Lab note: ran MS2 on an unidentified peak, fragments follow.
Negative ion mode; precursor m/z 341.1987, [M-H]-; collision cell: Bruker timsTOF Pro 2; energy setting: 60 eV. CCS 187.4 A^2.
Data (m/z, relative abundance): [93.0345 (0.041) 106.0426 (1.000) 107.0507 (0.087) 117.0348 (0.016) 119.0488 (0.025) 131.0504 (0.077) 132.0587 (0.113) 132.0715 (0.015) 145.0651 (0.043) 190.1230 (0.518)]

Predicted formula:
C19H26N4O2
Which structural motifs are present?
phenol; urea; benzene ring; piperidine; pyrazole
Best-matching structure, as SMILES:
Cc1nn(C)c(C)c1NC(=O)N1CCCCC1Cc1ccc(O)cc1
